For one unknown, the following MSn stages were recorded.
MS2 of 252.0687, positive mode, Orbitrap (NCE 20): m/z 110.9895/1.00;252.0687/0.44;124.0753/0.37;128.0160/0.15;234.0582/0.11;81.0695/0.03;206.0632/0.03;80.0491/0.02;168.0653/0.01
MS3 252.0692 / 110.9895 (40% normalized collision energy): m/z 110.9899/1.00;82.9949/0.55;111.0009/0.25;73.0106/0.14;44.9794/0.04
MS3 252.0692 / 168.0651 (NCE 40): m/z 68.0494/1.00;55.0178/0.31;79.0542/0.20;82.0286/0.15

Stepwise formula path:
C12H14NO3S+, minus C7H11NO2 gives C5H3OS+
C12H14NO3S+, minus C4H4S gives C8H10NO3+
What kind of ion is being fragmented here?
[M+H]+
MolecularFormula:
C12H13NO3S
Tentative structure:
O=C(O)C1CC2CCC1N2C(=O)c1ccsc1
